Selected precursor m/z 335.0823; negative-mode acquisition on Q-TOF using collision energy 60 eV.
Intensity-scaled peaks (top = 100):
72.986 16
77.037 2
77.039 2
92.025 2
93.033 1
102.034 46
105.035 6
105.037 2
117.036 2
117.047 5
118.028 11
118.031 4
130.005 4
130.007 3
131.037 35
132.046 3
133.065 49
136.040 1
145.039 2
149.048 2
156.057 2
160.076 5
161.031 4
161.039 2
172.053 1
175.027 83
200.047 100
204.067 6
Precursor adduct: [M-H]-. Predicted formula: C14H16N4O4S. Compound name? 2-[(2-ethoxyphenyl)formamido]-N-[5-(hydroxymethyl)-1,3,4-thiadiazol-2-yl]acetamide. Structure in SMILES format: c1(C(=O)NCC(=O)Nc2nnc(CO)s2)ccccc1OCC.
